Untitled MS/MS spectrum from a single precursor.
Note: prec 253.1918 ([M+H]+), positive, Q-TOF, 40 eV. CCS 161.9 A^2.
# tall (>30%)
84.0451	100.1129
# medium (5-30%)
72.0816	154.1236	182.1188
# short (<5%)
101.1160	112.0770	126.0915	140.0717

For [M+H]+ the neutral molecule weighs 253.1918 - 1.0073 = 252.1845.
Mass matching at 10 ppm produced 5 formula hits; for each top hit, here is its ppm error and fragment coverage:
C7H24N8S +0.2 ppm, 71%
C14H24N2O2 +3.0 ppm, 96%
C9H25ClN6 +6.3 ppm, 69%
Alternative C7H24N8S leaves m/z 84.0451 unexplained; C14H24N2O2 annotates it as C4H6NO+.
Note: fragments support C14H24N2O2 best. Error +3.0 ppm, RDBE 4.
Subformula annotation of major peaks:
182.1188 C10H16NO2+, loss of C4H9N
154.1236 C9H16NO+, loss of C5H9NO
140.0717 C7H10NO2+, loss of C7H15N
100.1129 C6H14N+, loss of C8H11NO2
84.0451 C4H6NO+, loss of C10H19NO
72.0816 C4H10N+, loss of C10H15NO2
Fragments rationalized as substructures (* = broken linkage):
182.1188 *C(=O)CC(*)C(=O)N(CCC)C1CC1
100.1129 *N(CCC)C1CC1
72.0816 *CN(*)C(C)C
The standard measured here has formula C14H24N2O2 and structure CCCN(C(=O)C1CC(=O)N(C(C)C)C1)C1CC1.
